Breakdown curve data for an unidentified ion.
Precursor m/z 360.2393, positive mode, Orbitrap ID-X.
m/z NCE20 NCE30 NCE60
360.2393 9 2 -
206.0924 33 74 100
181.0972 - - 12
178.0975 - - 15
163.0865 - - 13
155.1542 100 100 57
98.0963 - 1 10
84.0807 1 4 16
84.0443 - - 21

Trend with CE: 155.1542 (C9H19N2+) dominant early, 206.0924 (C10H12N3O2+) dominant late.
{"adduct": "[M+H]+", "fragments": "206.0924 C10H12N3O2+, 178.0975 C9H12N3O+, 163.0865 C9H11N2O+, 155.1542 C9H19N2+, 84.0807 C5H10N+, 84.0443 C4H6NO+", "formula": "C19H29N5O2", "smiles": "CCN1CCC2CCC(C1)N2C(=O)Nc1ccc(N2CCOCC2)cn1"}
